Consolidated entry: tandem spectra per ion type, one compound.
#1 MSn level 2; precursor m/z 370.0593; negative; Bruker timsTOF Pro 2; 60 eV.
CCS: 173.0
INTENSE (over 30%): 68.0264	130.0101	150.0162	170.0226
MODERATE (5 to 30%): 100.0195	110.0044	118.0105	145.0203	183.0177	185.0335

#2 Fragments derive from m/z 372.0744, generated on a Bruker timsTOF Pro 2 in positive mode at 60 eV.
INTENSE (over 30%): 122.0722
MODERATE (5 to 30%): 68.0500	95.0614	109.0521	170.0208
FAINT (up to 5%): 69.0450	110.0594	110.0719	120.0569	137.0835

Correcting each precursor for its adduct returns 371.0666 from 370.0593 as [M-H]-; 371.0671 from 372.0744 as [M+H]+.
formula	C14H12F3N5O2S
fragments	from the [M-H]- precursor, 170.0226 C8H3F3N-, 150.0162 C8H2F2N-, 130.0101 C8HFN-, 100.0195 C7H2N-, 68.0264 C2H2N3-
smiles	c1(C(F)(F)F)cc(C#N)ccc1S(=O)(=O)NC1CCCn2ncnc21
